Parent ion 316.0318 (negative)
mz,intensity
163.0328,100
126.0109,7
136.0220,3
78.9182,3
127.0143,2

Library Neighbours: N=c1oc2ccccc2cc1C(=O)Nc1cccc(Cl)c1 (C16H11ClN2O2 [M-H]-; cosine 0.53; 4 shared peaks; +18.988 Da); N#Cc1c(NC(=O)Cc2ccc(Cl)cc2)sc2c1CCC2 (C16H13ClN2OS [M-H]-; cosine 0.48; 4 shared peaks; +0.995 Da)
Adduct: [M-H]-
Candidate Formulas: C15H12ClN3OS (+0.4 ppm), C10H9F2N5O3S (-1.1 ppm), C13H17ClNO2PS (-4.9 ppm); 33 CHNOPSFCl formulas within 5 ppm
Formula: C15H12ClN3OS
Groups: urea; benzene ring; thiazole; aryl chloride
Smiles: Cc1cccc2sc(NC(=O)Nc3ccc(Cl)cc3)nc12
Instrument: Orbitrap ID-X
Collision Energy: NCE 60%
